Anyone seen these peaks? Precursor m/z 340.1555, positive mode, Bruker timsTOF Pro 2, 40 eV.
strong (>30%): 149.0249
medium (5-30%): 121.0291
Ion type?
[M+H]+
Elemental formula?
C20H21NO4
Assigned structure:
COc1cccc(C2CCN(C(=O)c3ccc(C(=O)O)cc3)CC2)c1
Which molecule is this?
4-[4-(3-methoxyphenyl)piperidine-1-carbonyl]benzoic acid
